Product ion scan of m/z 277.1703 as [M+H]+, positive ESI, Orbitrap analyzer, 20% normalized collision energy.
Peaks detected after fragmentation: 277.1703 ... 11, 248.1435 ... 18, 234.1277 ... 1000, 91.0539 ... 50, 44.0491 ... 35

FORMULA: C19H20N2
SMILES: n1(Cc2ccccc2)c2c(c3ccccc31)CN(C)CC2
NAME: Mebhydrolin
